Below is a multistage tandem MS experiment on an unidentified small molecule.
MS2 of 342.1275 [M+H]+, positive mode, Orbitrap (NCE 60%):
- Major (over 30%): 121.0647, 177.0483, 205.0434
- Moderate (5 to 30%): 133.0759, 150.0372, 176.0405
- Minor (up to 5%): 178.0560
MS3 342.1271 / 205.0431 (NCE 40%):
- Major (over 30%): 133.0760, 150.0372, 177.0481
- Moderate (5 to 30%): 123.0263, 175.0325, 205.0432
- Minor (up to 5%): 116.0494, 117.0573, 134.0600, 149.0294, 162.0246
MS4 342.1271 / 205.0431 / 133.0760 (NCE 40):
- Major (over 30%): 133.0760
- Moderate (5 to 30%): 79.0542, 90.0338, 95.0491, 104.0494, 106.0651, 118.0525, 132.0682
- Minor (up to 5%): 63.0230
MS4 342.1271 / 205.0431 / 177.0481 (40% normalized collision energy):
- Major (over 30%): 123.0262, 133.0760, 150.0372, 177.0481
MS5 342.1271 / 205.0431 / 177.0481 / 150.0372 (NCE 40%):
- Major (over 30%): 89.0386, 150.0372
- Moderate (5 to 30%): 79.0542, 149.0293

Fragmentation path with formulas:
C18H20N3O2S+, minus C8H11NO gives C10H9N2OS+, minus CO gives C9H9N2S+, minus CHN gives C8H8NS+
FORMULA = C18H19N3O2S
CLASS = Organoheterocyclic compounds / Thienopyridines
SMILES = COc1ccc(CNC(=O)c2sc3nc(C)cc(C)c3c2N)cc1
